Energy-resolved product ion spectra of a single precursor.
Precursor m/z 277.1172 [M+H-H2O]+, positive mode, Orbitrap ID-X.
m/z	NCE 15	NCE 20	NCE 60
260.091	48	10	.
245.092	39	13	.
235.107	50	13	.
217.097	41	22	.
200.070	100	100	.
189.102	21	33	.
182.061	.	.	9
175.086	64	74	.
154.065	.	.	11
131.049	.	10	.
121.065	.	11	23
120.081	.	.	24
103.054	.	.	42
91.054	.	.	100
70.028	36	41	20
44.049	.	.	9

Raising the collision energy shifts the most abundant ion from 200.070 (C12H10NO2+) to 91.054 (C7H7+).
Formula	C14H18N2O5
Class	Carboxylic acids and derivatives / Amino acids, peptides, and analogues
Name	aspartame
Smiles	COC(=O)C(Cc1ccccc1)NC(=O)C(N)CC(=O)O
